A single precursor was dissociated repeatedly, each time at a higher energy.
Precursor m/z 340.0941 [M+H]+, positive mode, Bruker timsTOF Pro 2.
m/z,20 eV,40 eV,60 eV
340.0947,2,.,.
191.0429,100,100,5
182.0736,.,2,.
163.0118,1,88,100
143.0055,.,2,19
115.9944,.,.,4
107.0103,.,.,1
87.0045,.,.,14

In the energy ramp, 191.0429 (C7H6F3N2O+) starts as the base peak and 163.0118 (C5H2F3N2O+) ends as it.
fragments	191.0429 C7H6F3N2O+, 163.0118 C5H2F3N2O+, 143.0055 C5HF2N2O+
formula	C12H16F3N3O3S
smiles	S1(=O)(=O)CCC(N(C)C(=O)c2cn(CC)nc2C(F)(F)F)C1
name	N-(1,1-dioxo-1lambda6-thiolan-3-yl)-1-ethyl-N-methyl-3-(trifluoromethyl)-1H-pyrazole-4-carboxamide
